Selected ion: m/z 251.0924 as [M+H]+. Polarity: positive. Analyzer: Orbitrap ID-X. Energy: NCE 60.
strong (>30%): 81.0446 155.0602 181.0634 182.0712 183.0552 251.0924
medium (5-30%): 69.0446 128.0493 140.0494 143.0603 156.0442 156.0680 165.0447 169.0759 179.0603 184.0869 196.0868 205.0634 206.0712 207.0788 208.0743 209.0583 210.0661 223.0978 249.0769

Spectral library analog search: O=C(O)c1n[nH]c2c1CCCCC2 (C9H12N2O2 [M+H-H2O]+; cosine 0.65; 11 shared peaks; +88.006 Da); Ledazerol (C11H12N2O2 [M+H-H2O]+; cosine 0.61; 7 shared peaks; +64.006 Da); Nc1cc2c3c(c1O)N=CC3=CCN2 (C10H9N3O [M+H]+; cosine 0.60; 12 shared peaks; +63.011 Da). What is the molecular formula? C14H10N4O. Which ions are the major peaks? 206.0712 C13H8N3+, 182.0712 C11H8N3+, 181.0634 C11H7N3+. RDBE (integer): 12. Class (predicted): Organoheterocyclic compounds > Pyridines and derivatives > Bipyridines and oligopyridines. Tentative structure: Cc1[nH]c(=O)c(C#N)cc1-c1ccc2nccn2c1. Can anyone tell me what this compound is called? Olprinone.
